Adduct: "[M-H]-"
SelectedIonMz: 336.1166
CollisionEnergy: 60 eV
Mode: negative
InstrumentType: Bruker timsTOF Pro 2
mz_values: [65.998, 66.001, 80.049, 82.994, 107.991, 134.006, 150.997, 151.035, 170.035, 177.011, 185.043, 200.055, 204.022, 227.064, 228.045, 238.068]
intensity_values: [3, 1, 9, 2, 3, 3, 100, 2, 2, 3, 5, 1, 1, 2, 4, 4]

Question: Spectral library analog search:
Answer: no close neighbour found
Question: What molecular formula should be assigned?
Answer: C19H19N3OS
Question: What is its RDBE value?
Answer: 12
Question: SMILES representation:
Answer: N#CC1(C(=O)Nc2nc3c(s2)CC(c2ccccc2)CC3)CCC1
Question: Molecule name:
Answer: 1-cyano-N-(6-phenyl-4,5,6,7-tetrahydro-1,3-benzothiazol-2-yl)cyclobutane-1-carboxamide
